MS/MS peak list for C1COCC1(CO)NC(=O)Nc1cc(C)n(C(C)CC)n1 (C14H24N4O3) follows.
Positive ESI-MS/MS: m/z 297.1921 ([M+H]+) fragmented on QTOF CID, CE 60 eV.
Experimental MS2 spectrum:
strong (>30%): 98.072 [C4H8N3+] 124.051 [C5H6N3O+]
medium (5-30%): 81.045 [C4H5N2+] 83.049 [C5H7O+] 96.056 [C4H6N3+]
weak (<5%): 71.049 [C4H7O+] 83.024 [C3H3N2O+] 123.067 [C5H7N4+]
Ion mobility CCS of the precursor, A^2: 172.0
